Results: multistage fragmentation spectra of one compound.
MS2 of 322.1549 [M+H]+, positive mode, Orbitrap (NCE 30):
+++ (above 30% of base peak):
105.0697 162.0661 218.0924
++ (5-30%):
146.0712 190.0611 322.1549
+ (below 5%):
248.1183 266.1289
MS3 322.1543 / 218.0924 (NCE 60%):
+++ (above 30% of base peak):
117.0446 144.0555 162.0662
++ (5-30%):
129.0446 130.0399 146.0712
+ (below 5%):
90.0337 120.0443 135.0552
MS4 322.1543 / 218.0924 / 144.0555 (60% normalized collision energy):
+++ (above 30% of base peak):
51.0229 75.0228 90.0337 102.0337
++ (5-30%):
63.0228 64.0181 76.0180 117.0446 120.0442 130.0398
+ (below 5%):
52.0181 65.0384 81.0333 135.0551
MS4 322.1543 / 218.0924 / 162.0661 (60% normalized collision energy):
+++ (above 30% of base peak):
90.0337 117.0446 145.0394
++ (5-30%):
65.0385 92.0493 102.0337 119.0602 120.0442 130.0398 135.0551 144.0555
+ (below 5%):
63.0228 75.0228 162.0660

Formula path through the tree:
C19H20N3O2+, minus C8H8 gives C11H12N3O2+, minus C3H6O2 gives C8H6N3+
C19H20N3O2+, minus C8H8 gives C11H12N3O2+, minus C3H4O gives C8H8N3O+
Formula	C19H19N3O2
Smiles	CCOC(=O)c1nc(NC(C)c2ccccc2)c2ccccc2n1
